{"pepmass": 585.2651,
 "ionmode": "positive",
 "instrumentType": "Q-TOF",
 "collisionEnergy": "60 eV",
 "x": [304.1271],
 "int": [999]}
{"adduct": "[2M+Na]+", "neutral_mass": "281.1376", "formula": "C13H19N3O4", "fragments": "304.1271 C13H19N3NaO4+"}
